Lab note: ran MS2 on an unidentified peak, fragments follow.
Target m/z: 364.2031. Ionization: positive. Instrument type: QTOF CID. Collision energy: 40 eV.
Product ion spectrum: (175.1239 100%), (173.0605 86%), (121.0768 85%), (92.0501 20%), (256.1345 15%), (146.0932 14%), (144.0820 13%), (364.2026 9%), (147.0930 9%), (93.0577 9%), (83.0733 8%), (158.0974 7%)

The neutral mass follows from [M+H]+ as 364.2031 - 1.0073 = 363.1958 Da.
42 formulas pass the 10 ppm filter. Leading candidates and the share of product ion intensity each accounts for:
C19H26FN3O3 0.0 ppm, 100%
C22H25N3O2 +3.2 ppm, 100%
C17H26ClN7 +5.5 ppm, 96%
C19H29N3O2S -6.1 ppm, 100%
Tie-break: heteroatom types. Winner C22H25N3O2 (+3.2 ppm, RDBE 12); runner-up C19H26FN3O3 needs more element kinds.
Major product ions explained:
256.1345 C16H18NO2+, loss of C6H8N2
175.1239 C11H15N2+, loss of C11H11NO2
173.0605 C11H9O2+, loss of C11H17N3
147.0930 C9H11N2+, loss of C13H15NO2
144.0820 C10H10N+, loss of C12H16N2O2
121.0768 C7H9N2+, loss of C15H17NO2
93.0577 C6H7N+, loss of C16H19N2O2
92.0501 C6H6N+, loss of C16H20N2O2
83.0733 C5H9N+, loss of C17H17N2O2
Each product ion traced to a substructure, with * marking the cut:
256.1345 *CCC(CC*)NC(=O)c1oc2c(C)cccc2c1C
175.1239 *C1CCN(Cc2ccccn2)CC1
173.0605 *C(=O)c1oc2c(C)cccc2c1C
93.0577 *Cc1ccccn1
Result: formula C22H25N3O2, SMILES Cc1c(C(=O)NC2CCN(Cc3ccccn3)CC2)oc2c(C)cccc12
